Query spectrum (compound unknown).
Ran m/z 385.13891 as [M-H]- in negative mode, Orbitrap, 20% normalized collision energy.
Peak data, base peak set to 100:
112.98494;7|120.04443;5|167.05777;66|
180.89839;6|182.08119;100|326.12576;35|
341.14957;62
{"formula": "C20H22N2O6", "smiles": "COc1cc(N2CC(CNC(=O)c3ccccc3)OC2=O)cc(OC)c1OC"}
